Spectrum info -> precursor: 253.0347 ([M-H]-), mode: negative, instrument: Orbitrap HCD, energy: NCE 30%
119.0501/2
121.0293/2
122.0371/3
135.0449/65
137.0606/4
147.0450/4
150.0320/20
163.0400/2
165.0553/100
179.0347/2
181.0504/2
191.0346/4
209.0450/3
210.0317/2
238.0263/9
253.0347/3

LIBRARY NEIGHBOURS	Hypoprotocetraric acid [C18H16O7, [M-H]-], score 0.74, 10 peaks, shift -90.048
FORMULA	C11H10O7
PRECURSOR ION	C11H9O7-
NP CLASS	Polyketides; Cyclic polyketides; Phthalide derivatives
NAME	(+/-)-strobide B
SMILES	COc1c(C)c(O)c(C(=O)O)c2c1C(=O)OC2O
